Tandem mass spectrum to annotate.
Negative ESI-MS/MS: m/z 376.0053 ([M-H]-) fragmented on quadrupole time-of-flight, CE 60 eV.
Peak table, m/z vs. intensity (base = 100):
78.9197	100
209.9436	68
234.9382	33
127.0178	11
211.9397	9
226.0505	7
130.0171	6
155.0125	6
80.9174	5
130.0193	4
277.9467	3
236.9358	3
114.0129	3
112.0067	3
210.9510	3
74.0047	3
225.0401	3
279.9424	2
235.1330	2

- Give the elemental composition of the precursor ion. C14H11BrN5O3-
- Main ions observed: 130.0193 C7H2N2O-, 78.9197 Br-
- What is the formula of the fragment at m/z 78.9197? Br-
- Diagnostic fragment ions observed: 78.9197 = bromide
- What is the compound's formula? C14H12BrN5O3
- Calculate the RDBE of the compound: 11
- Substructures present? lactam, benzene ring, imidazole, aryl bromide
- Identify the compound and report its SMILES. O=C1CCC(c2noc(-c3cc(Br)cc4[nH]c(=O)[nH]c34)n2)CN1
